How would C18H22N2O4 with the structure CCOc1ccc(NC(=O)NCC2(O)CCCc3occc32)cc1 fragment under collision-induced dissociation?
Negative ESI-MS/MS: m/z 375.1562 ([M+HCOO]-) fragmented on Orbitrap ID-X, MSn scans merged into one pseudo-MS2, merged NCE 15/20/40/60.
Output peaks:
mz_array = [41.9983, 44.9978, 107.0377, 192.0659, 329.1498, 375.1555]
intensity_array = [58, 55, 30, 100, 72, 2]
